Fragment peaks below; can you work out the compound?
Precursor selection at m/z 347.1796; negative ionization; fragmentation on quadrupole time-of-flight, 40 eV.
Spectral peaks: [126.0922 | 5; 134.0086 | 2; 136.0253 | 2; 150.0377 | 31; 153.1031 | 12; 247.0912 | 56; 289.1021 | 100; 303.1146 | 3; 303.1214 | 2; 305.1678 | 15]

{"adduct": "[M-H]-", "neutral_mass": "348.1871", "precursor_ion": "C19H27N2O2S-", "fragments": "305.1678 C17H25N2OS-; 289.1021 C15H17N2O2S-; 247.0912 C13H15N2OS-; 153.1031 C8H13N2O-; 150.0377 C8H8NS-", "neutral_losses": "C2H2O (ketene) to 305.1678", "formula": "C19H28N2O2S", "rdbe": "7", "groups": "amide, thioether, benzene ring, piperidine", "smiles": "CC(=O)N1CCC(C(=O)NC(C)c2ccc(SC(C)C)cc2)CC1"}
